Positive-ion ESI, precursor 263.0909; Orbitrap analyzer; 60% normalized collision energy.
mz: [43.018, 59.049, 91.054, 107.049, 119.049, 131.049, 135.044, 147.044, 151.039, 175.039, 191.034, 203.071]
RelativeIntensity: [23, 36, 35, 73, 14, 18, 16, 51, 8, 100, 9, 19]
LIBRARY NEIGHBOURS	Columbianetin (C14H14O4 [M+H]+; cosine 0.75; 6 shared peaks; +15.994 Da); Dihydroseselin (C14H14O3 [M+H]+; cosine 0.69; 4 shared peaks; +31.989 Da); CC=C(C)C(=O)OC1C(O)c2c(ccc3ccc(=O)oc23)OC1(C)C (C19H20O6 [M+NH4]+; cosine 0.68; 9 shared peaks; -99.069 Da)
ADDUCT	[M+H]+
NEUTRAL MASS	262.0841
FORMULA	C14H14O5
FRAGMENTS	175.039 C10H7O3+; 147.044 C9H7O2+; 91.054 C7H7+; 59.049 C3H7O+; 43.018 C2H3O+
CLASS	Coumarins and derivatives / Pyranocoumarins
NP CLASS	Shikimates and Phenylpropanoids / Coumarins
SMILES	CC1(C)Oc2ccc3ccc(=O)oc3c2C(O)C1O
NAME	Khellactone
